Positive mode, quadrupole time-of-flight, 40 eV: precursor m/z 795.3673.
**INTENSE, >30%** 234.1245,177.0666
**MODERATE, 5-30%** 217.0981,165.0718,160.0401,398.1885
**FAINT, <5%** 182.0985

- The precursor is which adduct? [2M+H]+
- MolecularFormula: C22H24FN3O3
- Determine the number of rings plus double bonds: 12
- Which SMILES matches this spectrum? O=C(NCc1cccc(C(=O)NC2CC2)c1)NC1CCCOc2c(F)cccc21
